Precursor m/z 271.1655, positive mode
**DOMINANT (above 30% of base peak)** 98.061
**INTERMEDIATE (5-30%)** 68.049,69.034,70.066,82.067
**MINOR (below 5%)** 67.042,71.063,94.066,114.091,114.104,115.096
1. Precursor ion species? [M+H]+
2. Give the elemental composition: C13H22N2O4
3. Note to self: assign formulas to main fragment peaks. 98.061 C5H8NO+, 82.067 C5H8N+, 70.066 C4H8N+
4. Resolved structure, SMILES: COCC1CC(OC)CN1C(=O)CN1CCCC1=O
5. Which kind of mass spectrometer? Bruker timsTOF Pro 2
6. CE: 60 eV
7. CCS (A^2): 158.8
